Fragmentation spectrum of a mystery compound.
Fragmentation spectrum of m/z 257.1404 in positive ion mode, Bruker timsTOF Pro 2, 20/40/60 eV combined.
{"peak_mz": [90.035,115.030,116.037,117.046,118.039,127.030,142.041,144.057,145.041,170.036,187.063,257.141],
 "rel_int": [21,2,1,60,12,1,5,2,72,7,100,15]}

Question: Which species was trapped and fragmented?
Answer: [M+H]+
Question: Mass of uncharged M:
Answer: 256.1324
Question: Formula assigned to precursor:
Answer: C14H17N4O+
Question: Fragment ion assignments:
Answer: 187.063 C9H7N4O+; 145.041 C8H5N2O+; 117.046 C7H5N2+
Question: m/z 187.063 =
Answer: C9H7N4O+
Question: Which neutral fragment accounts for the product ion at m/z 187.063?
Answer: C5H10
Question: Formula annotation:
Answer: C14H16N4O
Question: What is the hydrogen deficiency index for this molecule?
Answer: 9
Question: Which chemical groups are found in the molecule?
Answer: nitrile; pyridine
Question: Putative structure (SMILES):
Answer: CCC(C)(C)c1noc(-c2ccc(C#N)nc2C)n1
Question: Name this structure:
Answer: 6-methyl-5-[3-(2-methylbutan-2-yl)-1,2,4-oxadiazol-5-yl]pyridine-2-carbonitrile
